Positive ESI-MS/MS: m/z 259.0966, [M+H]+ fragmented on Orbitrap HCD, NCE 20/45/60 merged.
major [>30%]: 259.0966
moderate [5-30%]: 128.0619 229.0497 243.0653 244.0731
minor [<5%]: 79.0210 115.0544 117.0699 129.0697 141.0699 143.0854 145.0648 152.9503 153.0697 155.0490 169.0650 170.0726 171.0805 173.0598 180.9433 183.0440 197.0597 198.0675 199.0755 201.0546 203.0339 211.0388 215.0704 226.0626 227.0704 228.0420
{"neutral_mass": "258.0892", "precursor_ion": "C15H15O4+", "fragments": "244.0731 C14H12O4+; 243.0653 C14H11O4+; 229.0497 C13H9O4+; 201.0546 C12H9O3+; 128.0619 C10H8+", "neutral_losses": "CH3 (a methyl radical) to 244.0731", "formula": "C15H14O4", "rdbe": "9", "class": "Phenylpropanoids and polyketides > Coumarins and derivatives > Pyranocoumarins", "groups": "methoxy; benzene ring", "name": "Luvangetin", "smiles": "COc1c2c(cc3ccc(=O)oc13)C=CC(C)(C)O2"}
